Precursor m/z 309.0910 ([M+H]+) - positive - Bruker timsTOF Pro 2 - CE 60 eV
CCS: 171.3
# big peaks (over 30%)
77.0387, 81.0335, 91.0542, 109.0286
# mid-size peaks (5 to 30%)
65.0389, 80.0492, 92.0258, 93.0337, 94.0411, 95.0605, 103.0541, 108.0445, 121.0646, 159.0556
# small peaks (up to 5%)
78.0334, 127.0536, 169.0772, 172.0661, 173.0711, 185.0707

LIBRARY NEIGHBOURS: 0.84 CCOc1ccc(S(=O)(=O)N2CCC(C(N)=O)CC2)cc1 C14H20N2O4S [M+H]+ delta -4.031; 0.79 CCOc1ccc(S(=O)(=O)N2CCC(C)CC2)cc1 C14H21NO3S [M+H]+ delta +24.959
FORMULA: C14H16N2O4S
FRAGMENTS: 91.0542 C7H7+, 77.0387 C6H5+, 65.0389 C5H5+
SMILES: CCOc1ccc(S(=O)(=O)Nc2nocc2C2CC2)cc1
